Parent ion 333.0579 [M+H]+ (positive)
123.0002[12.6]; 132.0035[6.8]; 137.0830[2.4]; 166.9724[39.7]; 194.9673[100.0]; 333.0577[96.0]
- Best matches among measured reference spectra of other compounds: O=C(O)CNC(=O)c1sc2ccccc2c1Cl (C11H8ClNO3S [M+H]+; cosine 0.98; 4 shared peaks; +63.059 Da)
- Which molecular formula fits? C15H13ClN4OS
- Assign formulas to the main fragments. 194.9673 C9H4ClOS+; 166.9724 C8H4ClS+; 132.0035 C8H4S+
- Anyone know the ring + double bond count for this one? 11
- Structure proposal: Cc1nnc2n1CCN(C(=O)c1sc3ccccc3c1Cl)C2
- Which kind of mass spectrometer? Bruker timsTOF Pro 2
- Energy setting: stepped 20/40/60 eV
- Collision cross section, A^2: 176.0
